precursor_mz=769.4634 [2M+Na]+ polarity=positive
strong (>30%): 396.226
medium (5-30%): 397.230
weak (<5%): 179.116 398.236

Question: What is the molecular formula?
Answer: C21H31N3O3
Question: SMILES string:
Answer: CNC(=O)CC1CCN(C(=O)NCC2(c3ccccc3OC)CCC2)CC1
Question: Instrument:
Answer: Bruker timsTOF Pro 2
Question: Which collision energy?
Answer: 40 eV
Question: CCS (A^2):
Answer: 270.4
